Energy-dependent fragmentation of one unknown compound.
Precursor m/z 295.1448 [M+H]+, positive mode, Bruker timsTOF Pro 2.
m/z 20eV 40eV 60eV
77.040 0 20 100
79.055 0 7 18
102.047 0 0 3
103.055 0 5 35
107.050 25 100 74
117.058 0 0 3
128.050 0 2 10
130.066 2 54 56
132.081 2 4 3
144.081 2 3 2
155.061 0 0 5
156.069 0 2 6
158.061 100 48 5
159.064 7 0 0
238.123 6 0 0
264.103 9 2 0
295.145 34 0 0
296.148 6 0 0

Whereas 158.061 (C10H8NO+) is the most intense fragment under gentle conditions, 77.040 (C6H5+) prevails under harsh ones.
Formula	C18H18N2O2
Smiles	CN(Cc1cccc(O)c1)C(=O)c1cccc2c1ccn2C
